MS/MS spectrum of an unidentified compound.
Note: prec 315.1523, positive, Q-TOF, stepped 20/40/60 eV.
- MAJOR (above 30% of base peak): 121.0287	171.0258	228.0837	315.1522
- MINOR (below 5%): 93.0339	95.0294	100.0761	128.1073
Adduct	[M+H]+
Neutral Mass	314.1442
Fragments	228.0837 C11H12F2NO2+, 171.0258 C8H5F2O2+, 121.0287 C7H5O2+, 93.0339 C6H5O+
Neutral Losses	C4H9NO (morpholine) to 228.0837
Formula	C15H20F2N2O3
Smiles	O=C(NCCCN1CCOCC1)c1ccc(OC(F)F)cc1
Name	4-(difluoromethoxy)-N-[3-(morpholin-4-yl)propyl]benzamide
